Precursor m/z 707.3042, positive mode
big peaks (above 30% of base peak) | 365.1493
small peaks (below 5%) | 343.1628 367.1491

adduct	[2M+Na]+
neutral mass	342.1580
formula	C19H22N2O4
instrument	Bruker timsTOF Pro 2
collision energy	20 eV
ccs	258.9
